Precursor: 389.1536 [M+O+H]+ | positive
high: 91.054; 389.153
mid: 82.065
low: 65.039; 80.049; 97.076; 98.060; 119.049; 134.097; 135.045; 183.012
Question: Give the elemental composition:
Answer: C20H24N2O3S
Question: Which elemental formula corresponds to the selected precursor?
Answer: C20H25N2O4S+
Question: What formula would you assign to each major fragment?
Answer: 183.012 C8H7O3S+, 119.049 C8H7O+, 91.054 C7H7+, 82.065 C5H8N+
Question: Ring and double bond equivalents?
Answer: 10
Question: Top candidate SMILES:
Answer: CC1CC(NS(=O)(=O)c2ccc3c(c2)CCO3)CN1Cc1ccccc1
Question: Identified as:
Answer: N-(1-benzyl-5-methylpyrrolidin-3-yl)-2,3-dihydro-1-benzofuran-5-sulfonamide
Question: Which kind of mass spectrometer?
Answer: Bruker timsTOF Pro 2
Question: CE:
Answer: 20/40/60 eV combined
Question: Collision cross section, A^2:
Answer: 193.0
